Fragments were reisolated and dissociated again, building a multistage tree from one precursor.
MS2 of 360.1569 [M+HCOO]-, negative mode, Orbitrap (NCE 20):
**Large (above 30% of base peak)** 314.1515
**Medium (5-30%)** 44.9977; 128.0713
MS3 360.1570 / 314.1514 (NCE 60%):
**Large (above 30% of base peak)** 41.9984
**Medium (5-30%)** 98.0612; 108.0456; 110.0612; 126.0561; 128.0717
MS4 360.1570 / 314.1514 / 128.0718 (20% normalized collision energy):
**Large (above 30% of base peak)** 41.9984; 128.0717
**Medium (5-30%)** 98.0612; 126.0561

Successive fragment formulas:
C18H22N3O5-, minus CH2O2 gives C17H20N3O3-, minus C11H10N2O gives C6H10NO2-
{"formula": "C17H21N3O3", "smiles": "COc1ccc2ccc(NCC3(C(N)=O)CCOCC3)nc2c1"}
